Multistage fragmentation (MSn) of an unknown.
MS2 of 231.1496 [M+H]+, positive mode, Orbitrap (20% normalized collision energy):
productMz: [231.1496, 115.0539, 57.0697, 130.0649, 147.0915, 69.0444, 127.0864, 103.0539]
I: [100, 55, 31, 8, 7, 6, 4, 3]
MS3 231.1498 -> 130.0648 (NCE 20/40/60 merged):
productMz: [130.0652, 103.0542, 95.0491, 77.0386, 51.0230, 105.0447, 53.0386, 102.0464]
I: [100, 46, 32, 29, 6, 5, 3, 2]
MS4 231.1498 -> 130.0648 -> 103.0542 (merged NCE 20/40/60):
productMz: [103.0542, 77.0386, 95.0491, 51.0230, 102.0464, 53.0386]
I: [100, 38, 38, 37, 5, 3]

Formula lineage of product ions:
C14H19N2O+ -(C5H11NO)-> C9H8N+ -(CHN)-> C8H7+
Predicted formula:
C14H18N2O
Give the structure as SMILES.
CC(C)(C)C(=O)N1N=CCC1c1ccccc1
